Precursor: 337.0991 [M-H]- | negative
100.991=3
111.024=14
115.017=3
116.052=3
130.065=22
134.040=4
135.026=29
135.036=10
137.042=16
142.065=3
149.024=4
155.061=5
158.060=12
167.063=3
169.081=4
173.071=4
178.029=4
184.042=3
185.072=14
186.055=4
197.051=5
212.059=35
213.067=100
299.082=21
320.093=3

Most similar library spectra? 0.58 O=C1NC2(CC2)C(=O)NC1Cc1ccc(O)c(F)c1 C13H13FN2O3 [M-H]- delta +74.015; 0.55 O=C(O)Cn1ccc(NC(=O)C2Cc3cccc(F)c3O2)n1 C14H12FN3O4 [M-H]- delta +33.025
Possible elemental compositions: C11H16F6N2O3 (-0.4 ppm), C19H15FN2O3 (-0.9 ppm), C11H19FN4O5S (+1.1 ppm), C14H19ClN6S (-4.9 ppm), C12H18N8S2 (-9.5 ppm); 82 CHNOPSFCl formulas within 10 ppm
What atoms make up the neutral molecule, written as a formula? C19H15FN2O3
Suggested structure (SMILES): NC(=O)C1Cc2ccccc2CN1C(=O)c1cc2cc(F)ccc2o1
Instrument: Bruker timsTOF Pro 2
Energy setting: 40 eV
Collision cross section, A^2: 178.7
